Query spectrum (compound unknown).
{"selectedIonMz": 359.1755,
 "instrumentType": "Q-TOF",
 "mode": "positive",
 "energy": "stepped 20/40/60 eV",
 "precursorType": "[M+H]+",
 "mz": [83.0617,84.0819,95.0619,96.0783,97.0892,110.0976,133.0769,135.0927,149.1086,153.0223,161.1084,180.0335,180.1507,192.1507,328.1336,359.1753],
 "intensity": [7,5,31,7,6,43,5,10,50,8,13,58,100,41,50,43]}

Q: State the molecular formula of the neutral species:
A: C18H23ClN6
Q: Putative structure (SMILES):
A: Cc1c(Cl)cnc(NCC2CCCN(C)C2c2ccnn2C)c1C#N
